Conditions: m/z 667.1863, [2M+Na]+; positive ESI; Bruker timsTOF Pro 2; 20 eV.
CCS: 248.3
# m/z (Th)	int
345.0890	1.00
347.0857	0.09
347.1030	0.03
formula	C15H18N2O4S
rdbe	8
